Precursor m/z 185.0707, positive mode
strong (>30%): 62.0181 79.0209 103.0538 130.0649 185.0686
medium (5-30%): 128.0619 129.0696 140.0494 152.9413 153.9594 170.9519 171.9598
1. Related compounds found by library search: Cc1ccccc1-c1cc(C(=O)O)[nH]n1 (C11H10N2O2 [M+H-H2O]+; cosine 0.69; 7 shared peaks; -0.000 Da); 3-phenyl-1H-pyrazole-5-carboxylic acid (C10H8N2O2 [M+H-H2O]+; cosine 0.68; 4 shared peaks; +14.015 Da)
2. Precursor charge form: [M+H-H2O]+
3. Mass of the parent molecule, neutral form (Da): 202.0742
4. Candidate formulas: C11H10N2O2 (-1.2 ppm), C8H14ClF3 (+1.9 ppm), C6H11ClN6 (+3.0 ppm)
5. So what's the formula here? C11H10N2O2
6. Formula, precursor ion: C11H9N2O+
7. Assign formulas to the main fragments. 140.0494 C10H6N+
8. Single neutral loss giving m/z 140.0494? CH3NO
9. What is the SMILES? Cc1c(-c2ccccc2)n[nH]c1C(=O)O
10. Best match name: 4-methyl-3-phenyl-1H-pyrazole-5-carboxylic acid
11. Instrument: Orbitrap ID-X
12. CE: 30% (normalized)
